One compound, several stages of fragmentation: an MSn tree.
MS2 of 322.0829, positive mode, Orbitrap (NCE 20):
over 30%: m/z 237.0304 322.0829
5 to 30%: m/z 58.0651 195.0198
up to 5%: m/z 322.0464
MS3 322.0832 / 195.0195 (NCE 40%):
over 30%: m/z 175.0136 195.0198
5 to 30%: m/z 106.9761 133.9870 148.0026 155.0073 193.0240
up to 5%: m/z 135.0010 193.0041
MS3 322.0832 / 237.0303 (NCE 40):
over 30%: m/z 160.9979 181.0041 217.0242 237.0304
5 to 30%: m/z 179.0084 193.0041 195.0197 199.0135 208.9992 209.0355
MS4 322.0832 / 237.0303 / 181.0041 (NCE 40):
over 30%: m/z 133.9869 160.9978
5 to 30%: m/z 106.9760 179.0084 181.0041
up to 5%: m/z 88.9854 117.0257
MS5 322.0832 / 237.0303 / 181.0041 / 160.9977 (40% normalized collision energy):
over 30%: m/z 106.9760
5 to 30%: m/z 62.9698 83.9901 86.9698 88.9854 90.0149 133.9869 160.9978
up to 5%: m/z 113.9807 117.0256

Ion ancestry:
C12H15F3N3O2S+, minus C6H9NO2 gives C6H6F3N2S+
C12H15F3N3O2S+, minus C4H7NO gives C8H8F3N2OS+, minus C3H4O gives C5H4F3N2S+, minus FH gives C5H3F2N2S+
- Which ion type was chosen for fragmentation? [M+H]+
- Formula: C12H14F3N3O2S
- Output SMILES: O=C(NC1CC1)C1CN(c2nc(C(F)(F)F)cs2)CCO1
- Give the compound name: N-cyclopropyl-4-[4-(trifluoromethyl)-1,3-thiazol-2-yl]morpholine-2-carboxamide
